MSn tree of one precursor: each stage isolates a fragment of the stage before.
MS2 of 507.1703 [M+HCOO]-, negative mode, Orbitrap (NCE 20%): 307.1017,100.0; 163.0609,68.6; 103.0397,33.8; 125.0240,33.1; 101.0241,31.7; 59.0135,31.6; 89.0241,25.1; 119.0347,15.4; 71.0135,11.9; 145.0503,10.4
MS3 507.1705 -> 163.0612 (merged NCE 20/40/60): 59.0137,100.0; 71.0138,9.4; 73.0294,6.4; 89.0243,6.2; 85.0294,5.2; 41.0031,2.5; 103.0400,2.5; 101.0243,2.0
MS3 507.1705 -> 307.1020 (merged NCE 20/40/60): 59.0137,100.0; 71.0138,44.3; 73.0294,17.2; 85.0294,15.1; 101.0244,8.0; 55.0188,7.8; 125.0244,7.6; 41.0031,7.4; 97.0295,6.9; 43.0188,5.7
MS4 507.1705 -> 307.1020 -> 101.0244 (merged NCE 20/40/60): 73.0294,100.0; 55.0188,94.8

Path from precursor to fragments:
C21H31O14- -(C15H20O9)-> C6H11O5-
C21H31O14- -(C9H12O5)-> C12H19O9- -(C8H14O6)-> C4H5O3-
Top-ranked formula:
C20H30O12
Q: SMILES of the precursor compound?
COc1ccc(OC2OC(COC3OC(C)C(O)C(O)C3O)C(O)C(O)C2O)cc1OC
